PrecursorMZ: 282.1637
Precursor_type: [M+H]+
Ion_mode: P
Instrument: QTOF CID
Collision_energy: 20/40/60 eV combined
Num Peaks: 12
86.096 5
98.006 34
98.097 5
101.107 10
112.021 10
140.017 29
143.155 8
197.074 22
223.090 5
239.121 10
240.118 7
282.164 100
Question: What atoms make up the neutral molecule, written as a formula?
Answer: C14H23N3OS
Question: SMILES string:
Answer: CC(C)N1CCCN(C(=O)CCc2cncs2)CC1
Question: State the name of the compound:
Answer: 1-[4-(propan-2-yl)-1,4-diazepan-1-yl]-3-(1,3-thiazol-5-yl)propan-1-one
